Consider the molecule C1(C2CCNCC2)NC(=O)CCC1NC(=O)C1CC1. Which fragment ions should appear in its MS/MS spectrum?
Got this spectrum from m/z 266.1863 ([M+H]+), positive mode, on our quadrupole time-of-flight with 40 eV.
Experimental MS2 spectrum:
minor (below 5%):
120.0814
moderate (5-30%):
69.0343, 82.0656, 84.0452, 84.0819, 93.0705, 107.0863, 108.0826, 122.0973, 135.0811, 136.0767, 136.1130, 138.0920, 146.0980, 150.0929, 152.1078, 180.1498, 198.1607
major (above 30% of base peak):
164.1079, 181.1349
